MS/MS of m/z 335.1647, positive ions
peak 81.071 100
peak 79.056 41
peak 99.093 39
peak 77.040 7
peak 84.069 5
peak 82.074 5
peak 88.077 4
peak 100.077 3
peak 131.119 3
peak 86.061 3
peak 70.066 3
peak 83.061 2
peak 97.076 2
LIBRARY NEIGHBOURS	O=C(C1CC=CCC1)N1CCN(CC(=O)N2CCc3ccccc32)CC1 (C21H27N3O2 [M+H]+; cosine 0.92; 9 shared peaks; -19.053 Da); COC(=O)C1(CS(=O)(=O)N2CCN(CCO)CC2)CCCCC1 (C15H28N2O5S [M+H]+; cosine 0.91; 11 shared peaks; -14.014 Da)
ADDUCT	[M+H]+
NEUTRAL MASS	334.1562
FORMULA	C14H26N2O5S
PRECURSOR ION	C14H27N2O5S+
SMILES	COC(=O)C1(CS(=O)(=O)N2CCN(CCO)CC2)CCCC1
NAME	methyl 1-({[4-(2-hydroxyethyl)piperazin-1-yl]sulfonyl}methyl)cyclopentane-1-carboxylate
INSTRUMENT	Bruker timsTOF Pro 2
COLLISION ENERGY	60 eV
CCS	177.8
